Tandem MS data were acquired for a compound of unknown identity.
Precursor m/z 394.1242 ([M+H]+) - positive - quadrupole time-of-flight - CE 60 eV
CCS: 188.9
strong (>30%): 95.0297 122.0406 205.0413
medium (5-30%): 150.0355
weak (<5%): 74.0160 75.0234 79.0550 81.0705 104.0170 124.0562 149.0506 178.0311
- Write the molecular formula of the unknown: C18H20FN3O4S
- Suggested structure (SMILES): O=C(c1nn(-c2ccc(F)cc2)cc1O)N1CCC2(CCC2)S(=O)(=O)CC1
